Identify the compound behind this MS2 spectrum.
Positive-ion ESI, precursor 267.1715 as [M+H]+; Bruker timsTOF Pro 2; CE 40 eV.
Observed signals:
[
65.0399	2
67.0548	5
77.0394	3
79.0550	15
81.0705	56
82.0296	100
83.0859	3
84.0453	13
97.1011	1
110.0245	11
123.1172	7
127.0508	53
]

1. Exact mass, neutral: 266.1630
2. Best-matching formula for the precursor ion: C14H23N2O3+
3. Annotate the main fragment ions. 127.0508 C5H7N2O2+, 84.0453 C4H6NO+, 82.0296 C4H4NO+, 81.0705 C6H9+, 79.0550 C6H7+
4. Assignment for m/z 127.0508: C5H7N2O2+
5. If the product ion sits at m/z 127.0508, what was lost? C9H16O
6. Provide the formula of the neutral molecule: C14H22N2O3
7. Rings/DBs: 5
8. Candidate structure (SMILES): Cc1cc(C(=O)NC(C)(CO)C2CCCCC2)on1
